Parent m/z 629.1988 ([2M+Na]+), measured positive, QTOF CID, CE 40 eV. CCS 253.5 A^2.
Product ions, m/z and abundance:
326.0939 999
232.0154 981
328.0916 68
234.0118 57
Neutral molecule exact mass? 303.1041
Which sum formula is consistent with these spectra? C15H17N3O2S
Which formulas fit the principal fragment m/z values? 232.0154 C8H7N3NaO2S+
Canonical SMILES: Cn1cc(-c2nc(C(=O)OC3CC4CCC3C4)cs2)cn1
